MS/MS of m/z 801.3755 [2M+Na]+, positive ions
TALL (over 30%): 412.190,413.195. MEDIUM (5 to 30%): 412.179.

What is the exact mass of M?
389.1951
Neutral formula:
C20H27N3O5
Parent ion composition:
C40H54N6NaO10+
MS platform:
Bruker timsTOF Pro 2
Collision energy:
20 eV
